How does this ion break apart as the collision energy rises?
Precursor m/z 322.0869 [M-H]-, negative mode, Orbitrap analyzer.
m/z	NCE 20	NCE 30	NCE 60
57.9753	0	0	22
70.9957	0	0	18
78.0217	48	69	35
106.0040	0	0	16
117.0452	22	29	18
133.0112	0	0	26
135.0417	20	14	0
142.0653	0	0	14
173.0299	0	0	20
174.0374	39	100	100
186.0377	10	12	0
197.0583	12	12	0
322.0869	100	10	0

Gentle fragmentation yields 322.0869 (C15H12N7S-) as the main ion, while stronger fragmentation makes 174.0374 (C10H8NS-) the main ion.
- Molecular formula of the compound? C15H13N7S
- Structure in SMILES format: c1ccc(-c2csc(CCNc3ccc4nnnn4n3)n2)cc1
